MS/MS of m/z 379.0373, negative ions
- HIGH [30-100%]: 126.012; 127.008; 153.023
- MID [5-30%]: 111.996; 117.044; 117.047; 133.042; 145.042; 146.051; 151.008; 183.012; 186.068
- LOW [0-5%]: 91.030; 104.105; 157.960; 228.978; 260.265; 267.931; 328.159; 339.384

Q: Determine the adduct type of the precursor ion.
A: [M-H]-
Q: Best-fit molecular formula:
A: C16H14Cl2N4O3
Q: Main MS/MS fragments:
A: 186.068 C10H8N3O-, 153.023 C7H6ClN2-, 127.008 C5H4ClN2-
Q: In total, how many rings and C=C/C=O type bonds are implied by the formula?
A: 11
Q: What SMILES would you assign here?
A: O=C(O)c1ccc(C(=O)N2CCN(c3ncc(Cl)cc3Cl)CC2)cn1
Q: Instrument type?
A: Bruker timsTOF Pro 2
Q: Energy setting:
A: 60 eV
Q: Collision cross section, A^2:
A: 202.8
